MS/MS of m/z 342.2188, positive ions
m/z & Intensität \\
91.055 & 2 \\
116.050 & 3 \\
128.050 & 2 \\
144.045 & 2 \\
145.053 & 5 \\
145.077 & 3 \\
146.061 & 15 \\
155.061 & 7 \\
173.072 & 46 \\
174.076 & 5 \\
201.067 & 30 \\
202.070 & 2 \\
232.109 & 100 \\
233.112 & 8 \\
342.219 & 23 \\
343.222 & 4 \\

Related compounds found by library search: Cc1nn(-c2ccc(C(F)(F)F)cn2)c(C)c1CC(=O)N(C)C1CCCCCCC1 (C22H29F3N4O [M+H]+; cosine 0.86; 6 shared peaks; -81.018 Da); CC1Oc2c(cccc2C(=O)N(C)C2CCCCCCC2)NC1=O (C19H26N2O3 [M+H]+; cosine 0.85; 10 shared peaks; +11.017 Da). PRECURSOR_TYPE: [M+H]+. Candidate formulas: C13H27N9S (+1.5 ppm), C20H27N3O2 (+3.5 ppm), C10H25F2N9O2 (+4.7 ppm), C15H25F2N7 (-7.1 ppm); 28 CHNOPSFCl formulas within 10 ppm. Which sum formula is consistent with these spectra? C20H27N3O2. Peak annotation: 232.109 C12H14N3O2+, 201.067 C11H9N2O2+, 173.072 C10H9N2O+, 155.061 C10H7N2+. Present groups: amide, benzene ring, long alkyl chain. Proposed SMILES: O=c1c2ccccc2c(CC(=O)N(C)C2CCCCCCC2)nn1C. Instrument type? Bruker timsTOF Pro 2. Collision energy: 20/40/60 eV combined.
